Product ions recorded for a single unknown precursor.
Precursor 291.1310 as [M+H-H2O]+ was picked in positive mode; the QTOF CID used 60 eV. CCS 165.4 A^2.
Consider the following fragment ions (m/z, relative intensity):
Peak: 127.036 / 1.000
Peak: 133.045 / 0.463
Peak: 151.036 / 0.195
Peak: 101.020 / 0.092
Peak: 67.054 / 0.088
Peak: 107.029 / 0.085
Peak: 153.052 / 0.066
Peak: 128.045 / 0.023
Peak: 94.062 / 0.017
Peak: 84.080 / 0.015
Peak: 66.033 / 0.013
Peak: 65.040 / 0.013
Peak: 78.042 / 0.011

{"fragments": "151.036 C9H5F2+, 133.045 C9H6F+, 127.036 C7H5F2+", "formula": "C16H18F2N2O2", "rdbe": "8", "groups": "amide, alcohol, nitrile, benzene ring, aryl fluoride", "smiles": "C(#N)C1(C(=O)NCC(O)Cc2ccc(F)cc2F)CCCC1"}
